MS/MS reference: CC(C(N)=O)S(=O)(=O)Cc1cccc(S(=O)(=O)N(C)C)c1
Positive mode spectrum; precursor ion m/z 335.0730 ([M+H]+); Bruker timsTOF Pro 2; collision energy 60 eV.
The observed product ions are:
91.0549 1.00 C7H7+
65.0392 0.11
89.0392 0.07 C7H5+
107.0500 0.06
77.0393 0.05 C6H5+
90.0467 0.04 C7H6+
79.0542 0.04 C6H7+
115.0550 0.02
Ion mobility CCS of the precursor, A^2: 164.4
